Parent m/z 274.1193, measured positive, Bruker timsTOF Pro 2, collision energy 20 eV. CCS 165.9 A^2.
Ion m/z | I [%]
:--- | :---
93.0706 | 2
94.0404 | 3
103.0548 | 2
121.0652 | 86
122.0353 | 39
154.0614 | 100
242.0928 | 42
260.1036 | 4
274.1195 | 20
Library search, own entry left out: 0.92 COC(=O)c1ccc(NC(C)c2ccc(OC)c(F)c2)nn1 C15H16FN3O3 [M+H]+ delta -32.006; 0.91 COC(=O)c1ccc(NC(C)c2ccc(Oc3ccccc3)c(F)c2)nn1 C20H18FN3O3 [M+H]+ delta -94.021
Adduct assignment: [M+H]+
MolecularFormula: C14H15N3O3
Which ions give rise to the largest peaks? 260.1036 C13H14N3O3+, 242.0928 C13H12N3O2+, 154.0614 C6H8N3O2+, 122.0353 C5H4N3O+, 121.0652 C8H9O+, 94.0404 C4H4N3+
Proper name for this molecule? methyl 6-{[(1S)-1-(3-hydroxyphenyl)ethyl]amino}pyridazine-3-carboxylate
Structure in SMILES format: COC(=O)c1ccc(NC(C)c2cccc(O)c2)nn1
